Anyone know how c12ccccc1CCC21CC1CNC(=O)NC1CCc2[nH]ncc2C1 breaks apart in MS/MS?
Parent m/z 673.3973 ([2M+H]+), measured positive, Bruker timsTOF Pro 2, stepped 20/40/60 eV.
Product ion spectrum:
337.203	100
181.111	2
174.129	53
164.082	37
157.102	60
138.104	18
129.070	21
121.076	6
CCS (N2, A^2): 259.0
